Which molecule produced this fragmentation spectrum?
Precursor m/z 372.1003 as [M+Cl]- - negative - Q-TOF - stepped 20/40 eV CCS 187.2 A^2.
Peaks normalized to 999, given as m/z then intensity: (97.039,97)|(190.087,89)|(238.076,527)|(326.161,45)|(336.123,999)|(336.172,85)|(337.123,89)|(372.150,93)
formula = C15H20ClN5O2
smiles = CCc1n[nH]c(C(=O)NC2CCCC2Oc2cnn(C)c2)c1Cl
name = 4-chloro-3-ethyl-N-[(1S,2R)-2-[(1-methyl-1H-pyrazol-4-yl)oxy]cyclopentyl]-1H-pyrazole-5-carboxamide
